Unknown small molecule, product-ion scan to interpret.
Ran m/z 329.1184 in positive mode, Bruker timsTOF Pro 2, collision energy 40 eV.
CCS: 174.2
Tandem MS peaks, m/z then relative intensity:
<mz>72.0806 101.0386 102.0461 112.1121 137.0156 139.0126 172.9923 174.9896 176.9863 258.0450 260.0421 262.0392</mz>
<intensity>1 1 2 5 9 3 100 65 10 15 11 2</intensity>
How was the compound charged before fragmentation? [M+H]+. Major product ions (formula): 258.0450 C12H14Cl2NO+, 172.9923 C8H7Cl2+, 137.0156 C8H6Cl+. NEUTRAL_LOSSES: C4H9N (pyrrolidine) to 258.0450. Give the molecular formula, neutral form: C16H22Cl2N2O. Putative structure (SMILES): C(C)(C(=O)NCC(C)N1CCCC1)c1c(Cl)cccc1Cl. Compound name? 2-(2,6-dichlorophenyl)-N-[2-(pyrrolidin-1-yl)propyl]propanamide.
